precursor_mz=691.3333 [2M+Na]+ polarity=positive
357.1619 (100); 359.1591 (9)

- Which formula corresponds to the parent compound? C18H26N2O2S
- Give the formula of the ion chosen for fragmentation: C36H52N4NaO4S2+
- Rings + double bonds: 7
- Instrument: Bruker timsTOF Pro 2
- CE: 40 eV
- CCS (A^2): 252.1
